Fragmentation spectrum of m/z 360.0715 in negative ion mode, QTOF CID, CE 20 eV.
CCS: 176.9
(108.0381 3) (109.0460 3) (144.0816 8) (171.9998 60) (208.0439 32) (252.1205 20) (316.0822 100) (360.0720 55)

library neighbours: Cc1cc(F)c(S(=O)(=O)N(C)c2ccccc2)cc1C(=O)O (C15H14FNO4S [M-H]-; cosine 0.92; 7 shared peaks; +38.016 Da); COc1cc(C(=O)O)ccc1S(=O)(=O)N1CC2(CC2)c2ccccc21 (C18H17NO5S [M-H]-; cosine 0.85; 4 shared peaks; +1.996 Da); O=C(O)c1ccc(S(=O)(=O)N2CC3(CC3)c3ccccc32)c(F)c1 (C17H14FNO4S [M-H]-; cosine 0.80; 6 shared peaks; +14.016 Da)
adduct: [M-H]-
candidate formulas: C12H16ClN5O6 (-0.4 ppm), C18H16FNO4S (+1.0 ppm), C12H19Cl2F6N (-3.0 ppm), C14H18ClFN3O3P (+8.1 ppm); 110 CHNOPSFCl formulas within 10 ppm
formula: C18H16FNO4S
fragments: 316.0822 C17H15FNO2S-, 208.0439 C10H10NO2S-, 171.9998 C7H5FO2S-, 144.0816 C10H10N-, 108.0381 C7H5F-
smiles: Cc1cc(F)c(S(=O)(=O)N2CC3(CC3)c3ccccc32)cc1C(=O)O
name: 5-({1',2'-dihydrospiro[cyclopropane-1,3'-indol]-1'-yl}sulfonyl)-4-fluoro-2-methylbenzoic acid
